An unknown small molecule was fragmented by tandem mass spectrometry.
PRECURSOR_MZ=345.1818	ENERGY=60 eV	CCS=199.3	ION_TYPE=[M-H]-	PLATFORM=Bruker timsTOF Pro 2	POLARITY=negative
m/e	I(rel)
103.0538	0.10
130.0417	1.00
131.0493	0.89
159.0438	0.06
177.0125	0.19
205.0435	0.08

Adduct [M-H]- -> M = 345.1818 + 1.0073 = 346.1891 Da
Got 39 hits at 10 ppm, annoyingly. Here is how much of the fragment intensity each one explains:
C19H26N2O4 -0.5 ppm, 89%
C15H22N8O2 +7.2 ppm, 89%
C19H26F4O -8.4 ppm, 89%
Both C19H26N2O4 and C15H22N8O2 annotate the same product ions, yet the formula is C19H26N2O4 (-0.5 ppm, RDBE 8).
Annotated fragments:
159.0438 C10H7O2-, loss of C9H18N2O2
131.0493 C9H7O-, loss of C10H18N2O3
130.0417 C9H6O-, loss of C10H19N2O3
103.0538 C8H7-, loss of C11H18N2O4
Matched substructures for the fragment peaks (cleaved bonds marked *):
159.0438 *C(=O)C1CCc2cccc(O)c21
131.0493 *C1CCc2cccc(O)c21
On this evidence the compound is ethyl N-[1-(7-hydroxy-2,3-dihydro-1H-indene-1-carbonyl)piperidin-4-yl]-N-methylcarbamate (C19H26N2O4), SMILES c1(O)cccc2c1C(C(=O)N1CCC(N(C)C(=O)OCC)CC1)CC2.
Stereochemistry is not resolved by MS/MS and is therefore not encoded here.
